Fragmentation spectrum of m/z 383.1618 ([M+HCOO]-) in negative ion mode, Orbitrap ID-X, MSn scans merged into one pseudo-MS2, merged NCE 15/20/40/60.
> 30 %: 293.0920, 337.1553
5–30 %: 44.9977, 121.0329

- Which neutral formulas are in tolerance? C20H22N2O3 (+1.6 ppm), C17H29ClF2S (-3.1 ppm), C15H23ClN6O (+4.2 ppm); 21 CHNOPSFCl formulas within 5 ppm
- What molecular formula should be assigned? C20H22N2O3
- Degrees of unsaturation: 11
- Any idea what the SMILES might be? CC(=O)N1CCc2ccc(NC(=O)c3ccc(OC(C)C)cc3)cc21
